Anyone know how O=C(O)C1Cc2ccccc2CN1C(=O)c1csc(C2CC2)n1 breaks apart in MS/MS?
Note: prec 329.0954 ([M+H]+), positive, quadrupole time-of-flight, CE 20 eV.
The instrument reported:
strong (>30%): 152.017 283.090 329.096
medium (5-30%): 132.081
weak (<5%): 169.044 170.028
CCS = 176.3
